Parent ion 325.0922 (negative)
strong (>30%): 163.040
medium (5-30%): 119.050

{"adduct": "[M-H]-", "candidate_formulas": "C10H19ClN4O6 (+0.5 ppm), C9H19N4O7P (+1.0 ppm), C15H18O8 (-2.1 ppm), C11H14F4N4O3 (-2.2 ppm); 32 CHNOPSFCl formulas within 5 ppm", "formula": "C15H18O8", "fragments": "163.040 C9H7O3-; 119.050 C8H7O-", "neutral_losses": "C6H10O5 (an anhydrohexose) to 163.040", "class": "Organooxygen compounds / Carbohydrates and carbohydrate conjugates", "name": "Melilotoside", "smiles": "O=C(O)C=Cc1ccccc1OC1OC(CO)C(O)C(O)C1O", "instrument": "Orbitrap ID-X", "collision_energy": "NCE 20%"}
